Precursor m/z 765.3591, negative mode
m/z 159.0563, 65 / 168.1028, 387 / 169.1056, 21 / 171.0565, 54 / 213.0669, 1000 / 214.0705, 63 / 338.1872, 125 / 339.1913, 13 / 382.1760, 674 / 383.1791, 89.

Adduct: [2M-H]-
Formula: C21H25N3O4
Rdbe: 11
Groups: carboxylic acid; amide; benzene ring; pyrrolidine; pyrimidine
Smiles: O=C(O)C1CC2CCCCC2N1C(=O)CCCc1nc2ccccc2c(=O)[nH]1
Instrument: Bruker timsTOF Pro 2
Collision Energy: 60 eV
Ccs: 278.6
